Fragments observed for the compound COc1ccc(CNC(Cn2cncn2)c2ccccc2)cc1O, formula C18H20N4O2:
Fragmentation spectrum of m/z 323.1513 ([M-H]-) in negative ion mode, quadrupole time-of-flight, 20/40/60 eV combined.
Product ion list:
DOMINANT (>30%): 323.1516 [C18H19N4O2-] 308.1266 [C17H16N4O2-] 121.0299 [C7H5O2-]
INTERMEDIATE (5-30%): 240.1019 [C15H14NO2-] 93.0340 [C6H5O-]
MINOR (<5%): 135.0440 [C8H7O2-]
CCS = 180.0
